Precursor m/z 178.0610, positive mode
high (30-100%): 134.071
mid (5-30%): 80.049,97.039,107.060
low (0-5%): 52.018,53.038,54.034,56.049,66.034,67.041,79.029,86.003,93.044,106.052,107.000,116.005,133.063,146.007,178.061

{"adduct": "[M+H]+", "neutral_mass": "177.0538", "formula": "C8H7N3O2", "smiles": "c1cnc(C(=O)O)c2nc(C)cn12", "name": "2-methylimidazo[1,2-a]pyrazine-8-carboxylic acid", "instrument": "Orbitrap ID-X", "collision_energy": "stepped or merged NCE 15/20/60"}
